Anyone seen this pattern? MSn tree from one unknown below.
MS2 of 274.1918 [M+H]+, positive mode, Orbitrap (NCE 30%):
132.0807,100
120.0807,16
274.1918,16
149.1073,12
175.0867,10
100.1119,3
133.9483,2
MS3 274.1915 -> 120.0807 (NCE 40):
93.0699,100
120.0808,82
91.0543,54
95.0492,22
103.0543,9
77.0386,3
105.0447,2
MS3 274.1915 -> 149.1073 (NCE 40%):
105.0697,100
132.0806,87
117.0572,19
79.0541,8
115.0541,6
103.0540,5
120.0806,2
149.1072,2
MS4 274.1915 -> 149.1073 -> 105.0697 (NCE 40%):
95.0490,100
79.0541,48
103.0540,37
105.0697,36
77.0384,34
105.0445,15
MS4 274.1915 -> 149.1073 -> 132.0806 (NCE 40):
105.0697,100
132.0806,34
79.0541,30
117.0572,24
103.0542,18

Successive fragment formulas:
C16H24N3O+ -(C8H14N2O)-> C8H10N+
C16H24N3O+ -(C7H11NO)-> C9H13N2+ -(CH4N2)-> C8H9+
C16H24N3O+ -(C7H11NO)-> C9H13N2+ -(H3N)-> C9H10N+
1. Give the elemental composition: C16H23N3O
2. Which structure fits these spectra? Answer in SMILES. c1c(CNC(=O)NC2CCCCC2)ccc2c1CNC2
